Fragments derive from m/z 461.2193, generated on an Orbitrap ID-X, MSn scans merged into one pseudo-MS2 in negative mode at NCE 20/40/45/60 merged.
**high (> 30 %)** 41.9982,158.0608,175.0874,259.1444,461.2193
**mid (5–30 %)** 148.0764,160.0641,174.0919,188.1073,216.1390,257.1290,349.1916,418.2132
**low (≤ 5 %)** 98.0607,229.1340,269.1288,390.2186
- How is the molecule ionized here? [M-H]-
- Formula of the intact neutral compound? C26H30N4O4
- Can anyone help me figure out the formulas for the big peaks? 259.1444 C15H19N2O2-, 216.1390 C14H18NO-, 175.0874 C10H11N2O-, 158.0608 C10H8NO-, 41.9982 CNO-
- Neutral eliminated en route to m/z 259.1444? C11H10N2O2
- Compound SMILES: Cc1cc(C)cc(C(=O)N2CCCC(C(=O)NCc3cccc(C4(C)NC(=O)NC4=O)c3)C2)c1
